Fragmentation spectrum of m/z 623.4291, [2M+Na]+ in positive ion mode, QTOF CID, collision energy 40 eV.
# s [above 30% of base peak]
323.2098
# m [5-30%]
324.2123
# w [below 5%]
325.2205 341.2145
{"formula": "C19H28N2O", "fragments": "323.2098 C19H28N2NaO+"}
